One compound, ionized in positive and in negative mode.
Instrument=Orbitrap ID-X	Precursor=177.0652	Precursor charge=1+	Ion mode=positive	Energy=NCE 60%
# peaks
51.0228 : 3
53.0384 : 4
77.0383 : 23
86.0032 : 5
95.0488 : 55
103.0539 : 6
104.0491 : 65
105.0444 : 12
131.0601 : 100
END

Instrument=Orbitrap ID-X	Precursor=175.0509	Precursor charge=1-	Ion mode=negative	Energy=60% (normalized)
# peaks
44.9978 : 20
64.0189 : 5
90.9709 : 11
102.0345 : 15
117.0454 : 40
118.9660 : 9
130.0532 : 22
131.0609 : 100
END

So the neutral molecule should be 176.0579 from 177.0652 as [M+H]+; 176.0582 from 175.0509 as [M-H]-.
1. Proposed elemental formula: C9H8N2O2
2. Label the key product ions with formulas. from the [M+H]+ precursor, 131.0601 C8H7N2+, 77.0383 C6H5+
3. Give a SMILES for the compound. O=C(O)Cc1[nH]nc2ccccc12
4. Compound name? 2-(1H-indazol-3-yl)acetic acid
